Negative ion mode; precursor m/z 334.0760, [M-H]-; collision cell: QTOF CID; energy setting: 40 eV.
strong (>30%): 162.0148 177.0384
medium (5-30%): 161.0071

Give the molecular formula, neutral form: C16H17NO5S. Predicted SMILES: Cc1c(C(=O)N2CCOC(C(=O)O)C2)sc2ccc(OC)cc12. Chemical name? 4-(5-methoxy-3-methyl-1-benzothiophene-2-carbonyl)morpholine-2-carboxylic acid.
